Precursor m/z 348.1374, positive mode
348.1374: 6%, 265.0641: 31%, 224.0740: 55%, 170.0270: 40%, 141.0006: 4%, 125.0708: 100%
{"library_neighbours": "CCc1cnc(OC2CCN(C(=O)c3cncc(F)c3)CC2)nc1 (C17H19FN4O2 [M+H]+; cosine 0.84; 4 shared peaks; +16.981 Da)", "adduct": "[M+H]+", "formula": "C17H21N3O3S", "smiles": "Cc1cc(OC2CCN(S(=O)(=O)c3ccccc3)CC2)nc(C)n1", "instrument": "Orbitrap ID-X", "collision_energy": "20% (normalized)"}
